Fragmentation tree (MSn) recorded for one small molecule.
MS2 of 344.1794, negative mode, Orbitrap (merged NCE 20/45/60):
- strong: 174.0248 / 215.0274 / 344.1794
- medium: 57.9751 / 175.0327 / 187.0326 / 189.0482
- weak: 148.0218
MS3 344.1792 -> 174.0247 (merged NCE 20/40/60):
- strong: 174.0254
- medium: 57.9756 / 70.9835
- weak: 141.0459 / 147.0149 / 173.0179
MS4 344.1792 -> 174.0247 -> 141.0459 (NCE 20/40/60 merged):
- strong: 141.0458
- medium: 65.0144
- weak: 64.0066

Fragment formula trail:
C19H26N3OS- -(C10H20NO)-> C9H6N2S- -(HS)-> C9H5N2-
Which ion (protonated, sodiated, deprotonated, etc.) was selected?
[M-H]-
Formula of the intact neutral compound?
C19H27N3OS
Propose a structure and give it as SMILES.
c1ccccc1-c1cnc(SCC(=O)NC(C)(C)CC(C)(C)C)[nH]1
